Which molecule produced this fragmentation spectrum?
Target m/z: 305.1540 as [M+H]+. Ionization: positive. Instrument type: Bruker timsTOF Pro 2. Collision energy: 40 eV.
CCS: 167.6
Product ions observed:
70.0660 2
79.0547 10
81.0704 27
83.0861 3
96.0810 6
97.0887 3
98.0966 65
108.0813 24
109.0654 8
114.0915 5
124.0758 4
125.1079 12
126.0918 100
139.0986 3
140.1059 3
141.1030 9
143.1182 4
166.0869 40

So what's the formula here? C13H24N2O4S. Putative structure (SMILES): C1(C(N)=O)CCC(C)N(C(=O)CS(=O)(=O)CC(C)C)C1.
